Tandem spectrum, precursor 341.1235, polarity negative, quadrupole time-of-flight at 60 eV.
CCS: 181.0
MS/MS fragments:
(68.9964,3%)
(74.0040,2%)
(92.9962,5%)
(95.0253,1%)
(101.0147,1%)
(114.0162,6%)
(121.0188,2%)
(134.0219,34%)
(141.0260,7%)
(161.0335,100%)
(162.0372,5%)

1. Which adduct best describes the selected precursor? [M-H]-
2. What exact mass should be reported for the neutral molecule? 342.1304
3. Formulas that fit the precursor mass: C15H17F3N4O2 (+1.2 ppm), C10H20F6N4S (-1.5 ppm), C17H20F2O5 (+8.5 ppm); 69 CHNOPSFCl formulas within 10 ppm
4. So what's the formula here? C15H17F3N4O2
5. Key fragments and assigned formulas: 161.0335 C6H4F3N2-; 141.0260 C6H3F2N2-; 68.9964 CF3-
6. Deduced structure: Cc1noc(C2CC(O)C(CNc3cc(C(F)(F)F)ccn3)C2)n1
